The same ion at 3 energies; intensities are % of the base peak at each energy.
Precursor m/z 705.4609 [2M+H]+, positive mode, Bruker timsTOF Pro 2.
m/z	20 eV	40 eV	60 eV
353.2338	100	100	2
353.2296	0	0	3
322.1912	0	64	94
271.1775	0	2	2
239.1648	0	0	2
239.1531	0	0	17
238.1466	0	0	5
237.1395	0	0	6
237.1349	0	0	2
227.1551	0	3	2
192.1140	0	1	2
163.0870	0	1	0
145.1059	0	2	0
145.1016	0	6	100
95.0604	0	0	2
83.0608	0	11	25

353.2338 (C21H29N4O+) dominates at low energy and 145.1016 (C11H13+) at high energy.
Formula: C21H28N4O
Smiles: CN1C(=O)CCC(NCc2ccc3c(c2)CCCC3)C1c1nccn1C
